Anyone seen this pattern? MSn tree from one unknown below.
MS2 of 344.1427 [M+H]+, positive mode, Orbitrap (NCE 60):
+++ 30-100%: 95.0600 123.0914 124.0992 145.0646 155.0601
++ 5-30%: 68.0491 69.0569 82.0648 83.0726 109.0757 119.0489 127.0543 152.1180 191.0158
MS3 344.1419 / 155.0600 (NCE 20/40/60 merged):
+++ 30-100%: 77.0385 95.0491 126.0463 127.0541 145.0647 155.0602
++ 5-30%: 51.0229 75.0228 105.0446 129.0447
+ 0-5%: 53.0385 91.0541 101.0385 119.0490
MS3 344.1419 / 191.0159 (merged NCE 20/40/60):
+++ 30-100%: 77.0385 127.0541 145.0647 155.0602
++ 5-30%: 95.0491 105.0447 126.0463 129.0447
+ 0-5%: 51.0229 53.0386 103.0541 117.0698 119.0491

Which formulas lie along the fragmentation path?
C18H22N3O2S+, minus C8H15N3 gives C10H7O2S+
1. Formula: C18H21N3O2S
2. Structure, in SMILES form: CCn1cc(CN(C)S(=O)(=O)c2ccc3ccccc3c2)c(C)n1
3. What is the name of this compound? N-[(1-ethyl-3-methyl-1H-pyrazol-4-yl)methyl]-N-methyl-2-naphthalenesulfonamide
